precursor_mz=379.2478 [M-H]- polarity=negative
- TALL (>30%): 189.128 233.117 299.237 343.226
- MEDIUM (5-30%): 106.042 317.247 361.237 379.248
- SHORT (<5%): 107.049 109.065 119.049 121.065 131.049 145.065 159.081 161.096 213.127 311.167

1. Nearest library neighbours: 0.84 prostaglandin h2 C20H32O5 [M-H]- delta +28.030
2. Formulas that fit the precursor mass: C20H38F2O2S (-2.6 ppm), C22H36O5 (-3.1 ppm), C26H36S (+3.4 ppm); 13 CHNOPSFCl formulas within 5 ppm
3. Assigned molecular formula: C22H36O5
4. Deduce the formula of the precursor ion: C22H35O5-
5. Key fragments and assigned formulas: 361.237 C22H33O4-, 343.226 C22H31O3-, 299.237 C21H31O-, 233.117 C14H17O3-, 189.128 C13H17O-
6. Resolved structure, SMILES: CCCCC(C)CC(O)C=CC1C(O)CC(=O)C1CCCCC=CC(=O)O
7. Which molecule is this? Limaprost
8. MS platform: Orbitrap ID-X
9. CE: NCE 15/20/60 merged
